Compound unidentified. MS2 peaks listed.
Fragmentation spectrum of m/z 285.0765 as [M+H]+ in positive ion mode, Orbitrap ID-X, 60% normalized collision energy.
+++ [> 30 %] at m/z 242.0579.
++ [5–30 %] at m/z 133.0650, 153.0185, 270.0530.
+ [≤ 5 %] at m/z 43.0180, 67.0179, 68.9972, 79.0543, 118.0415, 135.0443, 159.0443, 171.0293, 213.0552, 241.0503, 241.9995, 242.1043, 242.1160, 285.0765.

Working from [M+H]+: M = 285.0765 - 1.0073 = 284.0692 Da.
20 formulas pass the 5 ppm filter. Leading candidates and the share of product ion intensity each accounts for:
C13H13FO6 -1.4 ppm, 18%
C8H14ClFN4O4 +1.6 ppm, 88%
C7H14FN4O5P +2.2 ppm, 89%
C16H12O5 +2.6 ppm, 99%
C14H14F2O2S +3.4 ppm, 99%
Coverage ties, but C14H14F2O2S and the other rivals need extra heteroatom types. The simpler C16H12O5 is right (+2.6 ppm; RDBE 11).
Explaining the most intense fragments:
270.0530 C15H10O5+, loss of a methyl radical (CH3)
242.0579 C14H10O4+, loss of C2H3O
153.0185 C7H5O4+, loss of C9H8O; flavonoid A-ring RDA ion (1,3A+)
Give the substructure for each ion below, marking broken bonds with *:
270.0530 *Oc1ccc(-c2cc(=O)c3c(O)cc(O)cc3o2)cc1
Predicted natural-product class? Shikimates and Phenylpropanoids / Flavonoids
Matched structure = acacetin, C16H12O5, COc1ccc(-c2cc(=O)c3c(O)cc(O)cc3o2)cc1
